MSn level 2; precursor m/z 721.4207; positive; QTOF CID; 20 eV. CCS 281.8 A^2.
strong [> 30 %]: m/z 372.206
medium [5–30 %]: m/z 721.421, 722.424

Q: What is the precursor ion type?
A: [2M+Na]+
Q: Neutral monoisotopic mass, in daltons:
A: 349.2154
Q: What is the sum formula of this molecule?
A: C22H27N3O
